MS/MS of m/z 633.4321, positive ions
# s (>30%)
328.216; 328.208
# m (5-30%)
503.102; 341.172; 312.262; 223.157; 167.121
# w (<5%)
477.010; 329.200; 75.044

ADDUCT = [2M+Na]+
FORMULA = C16H27N5O
FRAGMENTS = 223.157 C11H19N4O+
SMILES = CC(C)=CCNC(=O)N1CCCC(Cn2nc(C)nc2C)C1
INSTRUMENT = Bruker timsTOF Pro 2
COLLISION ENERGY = 20/40/60 eV combined
CCS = 253.2
